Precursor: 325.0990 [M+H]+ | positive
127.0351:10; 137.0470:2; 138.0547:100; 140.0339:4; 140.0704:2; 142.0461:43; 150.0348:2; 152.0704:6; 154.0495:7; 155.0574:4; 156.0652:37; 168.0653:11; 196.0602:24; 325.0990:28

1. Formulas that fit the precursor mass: C15H14F2N2O4 (-1.4 ppm), C15H20ClF3S (-2.8 ppm), C16H18FO4P (-2.9 ppm), C8H11F3N8O3 (+3.4 ppm); 37 CHNOPSFCl formulas within 5 ppm
2. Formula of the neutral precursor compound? C15H14F2N2O4
3. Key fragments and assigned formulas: 196.0602 C9H10NO4+, 168.0653 C8H10NO3+, 156.0652 C7H10NO3+, 154.0495 C7H8NO3+, 152.0704 C8H10NO2+, 142.0461 C7H6F2N+, 140.0339 C6H6NO3+, 138.0547 C7H8NO2+
4. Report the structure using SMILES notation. COc1cn(CC(=O)Nc2ccc(F)cc2F)c(CO)cc1=O
5. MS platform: Orbitrap ID-X
6. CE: 45% (normalized)
